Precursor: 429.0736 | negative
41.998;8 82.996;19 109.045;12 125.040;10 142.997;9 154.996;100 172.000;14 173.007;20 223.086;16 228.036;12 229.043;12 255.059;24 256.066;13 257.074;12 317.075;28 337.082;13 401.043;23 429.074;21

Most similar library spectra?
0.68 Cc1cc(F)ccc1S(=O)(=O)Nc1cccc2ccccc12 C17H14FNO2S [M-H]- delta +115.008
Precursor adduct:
[M-H]-
State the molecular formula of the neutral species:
C21H19FN2O3S2
Sum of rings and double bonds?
13
Q: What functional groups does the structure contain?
amide, aniline nitrogen, sulfonamide, benzene ring, thiophene, aryl fluoride
Give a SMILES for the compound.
Cc1cc(F)ccc1S(=O)(=O)Nc1ccc2c(c1)N(C(=O)c1cccs1)CCC2
Which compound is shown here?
4-fluoro-2-methyl-N-[1-(thiophene-2-carbonyl)-1,2,3,4-tetrahydroquinolin-7-yl]benzene-1-sulfonamide
Instrument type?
Orbitrap ID-X
CE:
60% (normalized)
